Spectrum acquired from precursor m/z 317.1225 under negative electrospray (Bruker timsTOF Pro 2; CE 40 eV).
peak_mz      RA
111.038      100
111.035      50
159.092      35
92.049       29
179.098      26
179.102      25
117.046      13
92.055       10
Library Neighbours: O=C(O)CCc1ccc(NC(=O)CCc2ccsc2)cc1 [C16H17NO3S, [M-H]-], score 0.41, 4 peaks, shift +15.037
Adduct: [M-H]-
Formula: C16H16F2N4O
Rdbe: 10
Smiles: O=C(Nc1ccncc1F)N1CCN(c2ccccc2F)CC1
